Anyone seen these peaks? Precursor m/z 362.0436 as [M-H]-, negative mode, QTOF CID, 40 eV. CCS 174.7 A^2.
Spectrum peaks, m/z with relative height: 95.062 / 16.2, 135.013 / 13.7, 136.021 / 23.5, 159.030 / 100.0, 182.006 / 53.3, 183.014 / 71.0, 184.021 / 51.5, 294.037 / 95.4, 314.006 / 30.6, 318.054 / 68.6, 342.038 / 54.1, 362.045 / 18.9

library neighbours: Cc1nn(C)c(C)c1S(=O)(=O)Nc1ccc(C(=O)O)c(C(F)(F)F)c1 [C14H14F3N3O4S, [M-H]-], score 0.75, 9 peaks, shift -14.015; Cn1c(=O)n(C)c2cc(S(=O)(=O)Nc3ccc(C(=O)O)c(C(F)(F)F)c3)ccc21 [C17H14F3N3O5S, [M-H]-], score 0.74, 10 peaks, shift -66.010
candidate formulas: C13H12F3N3O4S (+2.2 ppm), C11H14F5N3OS2 (+2.8 ppm), C19H7F6N (+7.2 ppm), C12H10N7O5P (+7.6 ppm), C8H17Cl2FN7O2P (-9.3 ppm); 137 CHNOPSFCl formulas within 10 ppm
formula: C13H12F3N3O4S
neutral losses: FH (hydrogen fluoride) to 342.038, CO2 (carbon dioxide) to 318.054
smiles: CCn1cc(S(=O)(=O)Nc2ccc(C(=O)O)c(C(F)(F)F)c2)cn1
